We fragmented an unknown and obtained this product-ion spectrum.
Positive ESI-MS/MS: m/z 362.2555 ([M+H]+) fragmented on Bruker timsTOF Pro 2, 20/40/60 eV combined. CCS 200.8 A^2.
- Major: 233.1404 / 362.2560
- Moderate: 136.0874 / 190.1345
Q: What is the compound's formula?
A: C19H31N5O2
Q: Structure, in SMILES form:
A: O=C(NC1CCN(c2cc(C)nc(C)n2)CC1)N1CCC(COC)CC1
